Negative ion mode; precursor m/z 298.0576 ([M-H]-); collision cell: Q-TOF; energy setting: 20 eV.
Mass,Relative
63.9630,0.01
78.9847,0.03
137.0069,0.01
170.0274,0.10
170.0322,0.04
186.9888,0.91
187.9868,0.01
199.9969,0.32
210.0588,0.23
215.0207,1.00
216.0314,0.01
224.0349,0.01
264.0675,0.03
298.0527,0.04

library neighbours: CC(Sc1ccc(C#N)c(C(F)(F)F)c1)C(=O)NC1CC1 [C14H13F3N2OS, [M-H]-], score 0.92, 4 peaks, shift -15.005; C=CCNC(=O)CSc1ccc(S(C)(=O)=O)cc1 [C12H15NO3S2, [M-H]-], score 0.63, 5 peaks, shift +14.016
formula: C13H17NO3S2
fragments: 215.0207 C9H11O2S2-, 199.9969 C8H8O2S2-, 186.9888 C7H7O2S2-
groups: amide; sulfone; thioether; benzene ring
smiles: C=CCNC(=O)C(C)Sc1ccc(S(C)(=O)=O)cc1
